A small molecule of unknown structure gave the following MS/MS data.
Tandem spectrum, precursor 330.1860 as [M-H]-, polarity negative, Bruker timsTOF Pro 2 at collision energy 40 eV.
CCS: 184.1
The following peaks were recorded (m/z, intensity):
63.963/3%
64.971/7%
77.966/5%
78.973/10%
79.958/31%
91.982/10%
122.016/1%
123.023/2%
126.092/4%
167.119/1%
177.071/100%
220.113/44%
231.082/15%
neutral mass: 331.1930
precursor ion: C15H28N3O3S-
formula: C15H29N3O3S
rdbe: 3
smiles: CC1CCCN(S(=O)(=O)NCCNC(=O)CC2CCCC2)C1
